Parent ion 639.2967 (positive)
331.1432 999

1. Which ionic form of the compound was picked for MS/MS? [2M+Na]+
2. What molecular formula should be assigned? C16H21FN2O3
3. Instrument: Bruker timsTOF Pro 2
4. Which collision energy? stepped 20/40/60 eV
5. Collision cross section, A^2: 251.7
